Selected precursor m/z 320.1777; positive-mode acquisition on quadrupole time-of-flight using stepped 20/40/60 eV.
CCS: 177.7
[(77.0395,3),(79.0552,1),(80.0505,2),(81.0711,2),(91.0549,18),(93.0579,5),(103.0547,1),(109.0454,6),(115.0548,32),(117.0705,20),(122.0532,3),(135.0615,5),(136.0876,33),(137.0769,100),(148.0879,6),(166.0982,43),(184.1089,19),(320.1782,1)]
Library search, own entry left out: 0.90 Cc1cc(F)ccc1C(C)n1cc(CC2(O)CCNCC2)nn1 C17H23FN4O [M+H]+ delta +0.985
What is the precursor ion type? [M+H]+
Neutral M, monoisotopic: 319.1696
Candidate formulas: C17H22FN3O2 (+2.6 ppm), C14H26ClF4N (+4.5 ppm), C20H21N3O (+6.1 ppm); 22 CHNOPSFCl formulas within 10 ppm
Which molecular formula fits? C17H22FN3O2
Formula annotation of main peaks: 184.1089 C8H14N3O2+, 137.0769 C9H10F+, 115.0548 C9H7+
Any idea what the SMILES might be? Cc1cc(F)ccc1C(C)n1cc(CC2(O)CCOCC2)nn1
